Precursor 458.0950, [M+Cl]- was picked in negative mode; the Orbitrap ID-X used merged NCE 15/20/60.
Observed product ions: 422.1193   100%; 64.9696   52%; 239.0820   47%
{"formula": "C22H21N3O4S", "fragments": "422.1193 C22H20N3O4S-, 239.0820 C14H11N2O2-, 64.9696 HO2S-", "neutral_losses": "ClH (hydrogen chloride) to 422.1193", "smiles": "CCN1C(=O)c2cc(S(=O)(=O)NCc3cccc(C)c3)ccc2Oc2cccnc21"}
